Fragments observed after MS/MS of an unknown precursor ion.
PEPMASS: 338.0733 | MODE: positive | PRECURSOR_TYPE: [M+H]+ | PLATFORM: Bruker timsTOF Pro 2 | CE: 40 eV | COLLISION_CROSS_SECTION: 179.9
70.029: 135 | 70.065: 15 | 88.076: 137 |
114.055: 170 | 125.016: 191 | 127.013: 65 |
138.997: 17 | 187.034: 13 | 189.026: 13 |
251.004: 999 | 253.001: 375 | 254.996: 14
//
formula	C15H16ClN3O2S
smiles	O=C(Nc1ncc(Cc2ccccc2Cl)s1)N1CCOCC1
name	N-{5-[(2-chlorophenyl)methyl]-1,3-thiazol-2-yl}morpholine-4-carboxamide
